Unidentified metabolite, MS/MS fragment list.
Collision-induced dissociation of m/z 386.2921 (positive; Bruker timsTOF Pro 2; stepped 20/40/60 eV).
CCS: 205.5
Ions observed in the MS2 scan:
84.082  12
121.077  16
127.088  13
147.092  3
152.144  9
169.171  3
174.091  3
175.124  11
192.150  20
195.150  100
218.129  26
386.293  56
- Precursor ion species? [M+H]+
- Elemental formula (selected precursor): C22H36N5O+
- Do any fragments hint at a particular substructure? 84.082 = tetrahydropyridinium (piperidine type)
- Based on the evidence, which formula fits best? C22H35N5O
- Any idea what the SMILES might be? Cc1ccc(N2CCC(NC(=O)NC3CCN(C4CCCC4)CC3)CC2)nc1
